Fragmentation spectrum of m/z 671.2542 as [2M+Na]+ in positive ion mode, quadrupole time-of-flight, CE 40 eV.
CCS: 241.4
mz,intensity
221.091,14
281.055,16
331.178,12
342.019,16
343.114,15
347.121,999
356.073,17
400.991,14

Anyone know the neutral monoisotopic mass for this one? 324.1321. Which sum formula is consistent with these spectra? C15H20N2O6. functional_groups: carboxylic acid; amide; methoxy; pyridine. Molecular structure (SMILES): COCCC(NC(=O)c1ccnc(OC2CCOC2)c1)C(=O)O.
